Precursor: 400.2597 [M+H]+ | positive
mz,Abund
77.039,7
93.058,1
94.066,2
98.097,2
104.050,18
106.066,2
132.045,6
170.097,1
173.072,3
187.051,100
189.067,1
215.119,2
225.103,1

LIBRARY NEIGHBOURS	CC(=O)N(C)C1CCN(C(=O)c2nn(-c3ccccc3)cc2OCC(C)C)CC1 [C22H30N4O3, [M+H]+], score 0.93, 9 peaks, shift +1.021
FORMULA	C23H33N3O3
PRECURSOR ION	C23H34N3O3+
DIAGNOSTIC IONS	77.039 = phenyl
GROUPS	amide; benzene ring; pyrazole
SMILES	c1(OCC(C)C)cn(-c2ccccc2)nc1C(=O)N1CCCC(OCCC)CC1
INSTRUMENT	Bruker timsTOF Pro 2
COLLISION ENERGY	60 eV
CCS	201.1
